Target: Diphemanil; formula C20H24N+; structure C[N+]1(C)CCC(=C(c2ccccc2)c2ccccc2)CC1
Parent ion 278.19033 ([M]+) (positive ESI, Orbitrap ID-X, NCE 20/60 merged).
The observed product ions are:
278.19011 [999] <C20H24N+>; 58.06483 [713] <C3H8N+>
91.05384 [97]; 129.06948 [24] <C10H9+>
42.03366 [20] <C2H4N+>
